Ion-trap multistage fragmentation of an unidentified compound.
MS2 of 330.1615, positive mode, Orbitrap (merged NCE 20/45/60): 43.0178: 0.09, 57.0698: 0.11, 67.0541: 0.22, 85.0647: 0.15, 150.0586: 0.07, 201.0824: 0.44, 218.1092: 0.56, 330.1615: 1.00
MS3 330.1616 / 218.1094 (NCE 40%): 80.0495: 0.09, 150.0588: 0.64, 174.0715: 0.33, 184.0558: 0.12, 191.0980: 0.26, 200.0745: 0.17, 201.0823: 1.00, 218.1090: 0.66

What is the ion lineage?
C18H21FN3O2+, minus C6H8O2 gives C12H13FN3+
So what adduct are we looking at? [M+H]+
Which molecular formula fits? C18H20FN3O2
Structure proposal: O=C(Nc1nn(-c2ccc(F)cc2)c2c1CCC2)C1CCOCC1
